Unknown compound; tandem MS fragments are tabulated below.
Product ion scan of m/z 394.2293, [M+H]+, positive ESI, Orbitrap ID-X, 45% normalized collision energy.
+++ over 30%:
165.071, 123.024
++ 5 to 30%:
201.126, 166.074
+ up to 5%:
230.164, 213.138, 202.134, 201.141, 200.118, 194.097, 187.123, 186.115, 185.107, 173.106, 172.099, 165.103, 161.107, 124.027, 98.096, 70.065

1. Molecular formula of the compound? C24H28FN3O
2. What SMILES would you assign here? CN1CCN2c3c(cccc31)C1CN(CCCC(=O)c3ccc(F)cc3)CCC12
3. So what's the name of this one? lumateperone
